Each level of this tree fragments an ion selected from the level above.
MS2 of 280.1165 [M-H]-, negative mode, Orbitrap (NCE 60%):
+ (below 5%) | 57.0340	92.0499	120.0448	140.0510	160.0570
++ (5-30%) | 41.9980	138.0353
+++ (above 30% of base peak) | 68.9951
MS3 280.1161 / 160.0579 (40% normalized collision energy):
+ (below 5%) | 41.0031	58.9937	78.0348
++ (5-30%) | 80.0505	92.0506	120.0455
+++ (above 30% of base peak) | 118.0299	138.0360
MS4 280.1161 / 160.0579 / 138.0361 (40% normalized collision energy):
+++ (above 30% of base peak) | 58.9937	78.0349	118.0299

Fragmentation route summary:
C12H17F3NO3-, minus C5H9FO2 gives C7H8F2NO-, minus FH3 gives C7H5FNO-
1. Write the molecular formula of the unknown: C12H18F3NO3
2. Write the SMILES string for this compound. N1(C(=O)OC(C)(C)C)CCC(C(=O)C(F)(F)F)CC1
